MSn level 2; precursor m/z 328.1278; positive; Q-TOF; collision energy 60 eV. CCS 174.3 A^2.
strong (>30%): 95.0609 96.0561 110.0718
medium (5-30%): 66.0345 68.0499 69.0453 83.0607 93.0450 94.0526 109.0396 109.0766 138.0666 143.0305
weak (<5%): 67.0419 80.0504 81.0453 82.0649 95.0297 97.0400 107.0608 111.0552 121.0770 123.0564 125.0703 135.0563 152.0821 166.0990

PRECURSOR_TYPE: [M+H]+. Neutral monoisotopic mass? 327.1195. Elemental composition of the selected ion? C15H17F3N3O2+. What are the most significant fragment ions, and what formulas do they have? 110.0718 C5H8N3+; 96.0561 C4H6N3+; 95.0609 C5H7N2+; 83.0607 C4H7N2+; 69.0453 C3H5N2+. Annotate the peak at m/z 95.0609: C5H7N2+. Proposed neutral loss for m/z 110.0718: C10H9F3O2. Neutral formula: C15H16F3N3O2. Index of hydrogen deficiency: 8. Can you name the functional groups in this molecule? amide, benzene ring, pyrazole, trifluoromethyl. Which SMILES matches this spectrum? CC(Oc1ccccc1C(F)(F)F)C(=O)NCc1cnn(C)c1. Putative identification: N-[(1-methyl-1H-pyrazol-4-yl)methyl]-2-[2-(trifluoromethyl)phenoxy]propanamide.
